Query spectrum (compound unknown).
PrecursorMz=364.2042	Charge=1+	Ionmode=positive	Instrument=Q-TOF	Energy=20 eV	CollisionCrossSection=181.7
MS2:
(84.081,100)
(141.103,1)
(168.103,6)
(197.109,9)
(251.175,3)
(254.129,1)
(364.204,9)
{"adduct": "[M+H]+", "formula": "C19H26FN3O3", "smiles": "O=C(CC1CCCC1)NCC(=O)N1CCCC(Oc2ncccc2F)C1"}
